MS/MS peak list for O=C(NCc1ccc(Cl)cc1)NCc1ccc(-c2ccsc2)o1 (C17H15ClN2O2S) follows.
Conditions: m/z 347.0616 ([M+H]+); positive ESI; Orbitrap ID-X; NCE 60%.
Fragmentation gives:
m/z	height %	Ion
163.021	100.0	C9H7OS+
135.026	17.3	C8H7S+
91.054	16.7	C7H7+
110.990	5.6
134.018	3.1	C8H6S+
